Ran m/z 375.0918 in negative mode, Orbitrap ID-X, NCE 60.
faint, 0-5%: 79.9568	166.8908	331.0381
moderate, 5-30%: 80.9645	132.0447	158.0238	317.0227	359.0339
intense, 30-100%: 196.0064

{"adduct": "[M-H]-", "candidate_formulas": "C19H18ClFN2O3 (+0.2 ppm), C14H23F3O4S2 (+0.2 ppm), C12H20N6O4S2 (+0.9 ppm), C10H25N4O5PS2 (-3.5 ppm), C14H27Cl2FN2S2 (+3.7 ppm); 71 CHNOPSFCl formulas within 5 ppm", "formula": "C19H18ClFN2O3", "smiles": "O=C(Nc1ccc(CC(=O)N2CCOCC2)cc1)c1ccc(F)cc1Cl"}
